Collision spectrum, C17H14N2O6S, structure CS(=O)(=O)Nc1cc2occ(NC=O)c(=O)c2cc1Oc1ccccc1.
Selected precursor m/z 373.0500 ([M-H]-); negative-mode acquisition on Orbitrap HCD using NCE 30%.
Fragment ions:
267.076 [15];
294.063 [14];
295.071 [100];
373.048 [4]
